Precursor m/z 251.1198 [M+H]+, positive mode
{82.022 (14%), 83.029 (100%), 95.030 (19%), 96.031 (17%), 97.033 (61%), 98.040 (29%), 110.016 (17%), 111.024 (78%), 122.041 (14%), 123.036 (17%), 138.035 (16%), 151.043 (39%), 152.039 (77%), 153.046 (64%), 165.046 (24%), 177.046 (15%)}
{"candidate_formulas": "C15H19ClO (+0.3 ppm), C14H19O2P (+1.0 ppm), C13H15FN2O2 (+3.1 ppm), C11H20FO3P (-3.5 ppm); 12 CHNOPSFCl formulas within 10 ppm", "formula": "C13H15FN2O2", "fragments": "165.046 C8H6FN2O+; 153.046 C7H6FN2O+; 152.039 C7H5FN2O+; 138.035 C7H5FNO+; 123.036 C6H4FN2+", "name": "2-(2,5-dimethylmorpholin-4-yl)-5-fluoro-1,3-benzoxazole", "smiles": "o1c(N2CC(C)OCC2C)nc2cc(F)ccc12", "instrument": "Bruker timsTOF Pro 2", "collision_energy": "60 eV", "ccs": "154.8"}
